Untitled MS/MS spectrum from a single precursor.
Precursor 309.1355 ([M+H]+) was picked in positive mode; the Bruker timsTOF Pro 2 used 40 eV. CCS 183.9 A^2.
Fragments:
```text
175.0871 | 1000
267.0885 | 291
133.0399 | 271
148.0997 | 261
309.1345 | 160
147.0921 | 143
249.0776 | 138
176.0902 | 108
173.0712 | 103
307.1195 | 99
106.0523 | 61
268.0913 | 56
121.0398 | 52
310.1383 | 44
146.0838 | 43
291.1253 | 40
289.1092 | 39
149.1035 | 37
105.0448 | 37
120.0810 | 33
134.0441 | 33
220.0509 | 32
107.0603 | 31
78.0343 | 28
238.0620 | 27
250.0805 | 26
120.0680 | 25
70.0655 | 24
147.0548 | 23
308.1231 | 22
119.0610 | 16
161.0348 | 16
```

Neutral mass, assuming [M+H]+: 309.1355 - 1.0073 = 308.1282 Da.
10 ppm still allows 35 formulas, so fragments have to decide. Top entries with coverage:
C8H18FN8O2P +2.6 ppm, 85%
C17H16N4O2 +2.9 ppm, 89%
C12H17ClN8 +5.7 ppm, 86%
Only C17H16N4O2 explains m/z 291.1253, assigning it to C17H15N4O+; C12H17ClN8 does not.
Best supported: C17H16N4O2, mass error +2.9 ppm, RDBE 12.
So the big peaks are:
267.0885 C14H11N4O2+, loss of C3H6
249.0776 C14H9N4O+, loss of C3H8O
175.0871 C10H11N2O+, loss of C7H6N2O
173.0712 C10H9N2O+, loss of C7H8N2O
148.0997 C9H12N2+, loss of C8H5N2O2
147.0921 C9H11N2+, loss of C8H6N2O2
133.0399 C7H5N2O+, loss of C10H12N2O
The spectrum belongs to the C17H16N4O2 compound N#Cc1ccc(O)c(NC(=O)c2ccc(N3CCCC3)nc2)c1.
